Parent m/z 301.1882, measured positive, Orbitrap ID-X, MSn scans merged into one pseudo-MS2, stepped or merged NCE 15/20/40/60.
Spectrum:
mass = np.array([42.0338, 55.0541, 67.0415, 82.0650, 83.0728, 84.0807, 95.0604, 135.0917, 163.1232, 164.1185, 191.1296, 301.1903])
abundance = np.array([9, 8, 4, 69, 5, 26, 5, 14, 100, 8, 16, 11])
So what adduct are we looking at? [M+H]+. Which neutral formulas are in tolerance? C10H25FN4O5 (+0.1 ppm), C14H20N8 (-0.6 ppm), C16H23F3N2 (-1.4 ppm), C11H21FN8O (-4.4 ppm), C11H26F2N4OS (+4.6 ppm); 6 CHNOPSFCl formulas within 5 ppm. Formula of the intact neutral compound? C14H20N8. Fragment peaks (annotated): 191.1296 C10H15N4+; 135.0917 C8H11N2+; 84.0807 C5H10N+; 82.0650 C5H8N+; 42.0338 C2H4N+. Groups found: tertiary amine, pyrrolidine. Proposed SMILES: c1c(C2CC2)nnn1C1CCN(Cc2nnnn2C2CC2)C1.
